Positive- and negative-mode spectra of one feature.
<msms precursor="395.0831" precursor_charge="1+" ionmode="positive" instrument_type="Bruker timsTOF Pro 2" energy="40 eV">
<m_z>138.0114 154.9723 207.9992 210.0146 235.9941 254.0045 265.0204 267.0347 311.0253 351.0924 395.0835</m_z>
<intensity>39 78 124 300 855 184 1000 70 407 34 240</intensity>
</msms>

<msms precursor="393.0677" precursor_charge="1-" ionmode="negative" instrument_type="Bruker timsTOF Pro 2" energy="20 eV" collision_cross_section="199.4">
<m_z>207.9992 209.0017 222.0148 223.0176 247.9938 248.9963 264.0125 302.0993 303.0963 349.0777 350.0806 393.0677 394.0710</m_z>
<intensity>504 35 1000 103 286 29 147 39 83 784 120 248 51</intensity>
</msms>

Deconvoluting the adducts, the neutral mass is 394.0758 from 395.0831 as [M+H]+, 394.0750 from 393.0677 as [M-H]-.
Identify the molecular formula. C18H19ClN2O4S. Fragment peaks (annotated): from the [M-H]- precursor, 349.0777 C17H18ClN2O2S-; 247.9938 C12H7ClNOS-; 207.9992 C10H7ClNS-. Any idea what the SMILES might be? Cc1nc(-c2cccc(Cl)c2)sc1C(=O)N(CC(=O)O)C1CCOCC1.
